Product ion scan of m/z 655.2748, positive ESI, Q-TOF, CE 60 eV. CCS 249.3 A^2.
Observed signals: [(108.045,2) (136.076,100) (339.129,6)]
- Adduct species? [2M+Na]+
- Neutral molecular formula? C17H20N2O4
- What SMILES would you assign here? O=C(OCCCn1ccccc1=O)c1noc2c1CCCCC2
